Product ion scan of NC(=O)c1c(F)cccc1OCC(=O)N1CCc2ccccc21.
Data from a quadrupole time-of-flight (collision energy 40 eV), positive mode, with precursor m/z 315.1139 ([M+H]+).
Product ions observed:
ProductMz: 105.0705, 117.0577, 118.0650, 130.0655, 132.0813, 139.0195, 153.0350, 160.0762
Height: 4, 7, 5, 3, 100, 4, 20, 10
CCS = 170.2
